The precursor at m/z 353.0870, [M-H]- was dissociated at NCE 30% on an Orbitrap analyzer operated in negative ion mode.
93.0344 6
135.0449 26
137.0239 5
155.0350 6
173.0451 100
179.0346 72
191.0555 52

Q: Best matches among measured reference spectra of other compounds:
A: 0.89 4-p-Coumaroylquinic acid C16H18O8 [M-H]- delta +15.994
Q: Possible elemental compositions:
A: C11H18F4O8 (+1.4 ppm), C14H20F2O6S (-1.7 ppm), C16H18O9 (-2.3 ppm); 56 CHNOPSFCl formulas within 5 ppm
Q: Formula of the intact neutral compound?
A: C16H18O9
Q: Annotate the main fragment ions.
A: 191.0555 C7H11O6-, 179.0346 C9H7O4-, 173.0451 C7H9O5-
Q: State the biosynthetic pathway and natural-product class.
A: Shikimates and Phenylpropanoids / Phenylpropanoids (C6-C3) / Cinnamic acids and derivatives
Q: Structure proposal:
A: O=C(C=Cc1ccc(O)c(O)c1)OC1C(O)CC(O)(C(=O)O)CC1O
Q: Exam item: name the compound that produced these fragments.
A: Cryptochlorogenic acid
Q: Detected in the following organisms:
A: Prunus domestica, Morus alba, Cynara cardunculus, Coffea canephora and others
